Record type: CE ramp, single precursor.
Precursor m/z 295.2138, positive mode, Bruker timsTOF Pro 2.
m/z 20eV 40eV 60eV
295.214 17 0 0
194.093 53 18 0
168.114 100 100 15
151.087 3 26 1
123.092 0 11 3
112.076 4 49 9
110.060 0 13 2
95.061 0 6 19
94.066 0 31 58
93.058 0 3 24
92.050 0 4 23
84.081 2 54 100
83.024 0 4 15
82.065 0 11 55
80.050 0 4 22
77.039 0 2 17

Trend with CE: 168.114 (C8H14N3O+) dominant early, 84.081 (C5H10N+) dominant late.
1. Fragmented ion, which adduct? [M+H]+
2. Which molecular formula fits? C15H26N4O2
3. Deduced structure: CCC(CC)CNC(=O)N1CCC(c2nc(C)no2)CC1
4. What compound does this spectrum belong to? N-(2-ethylbutyl)-4-(3-methyl-1,2,4-oxadiazol-5-yl)piperidine-1-carboxamide
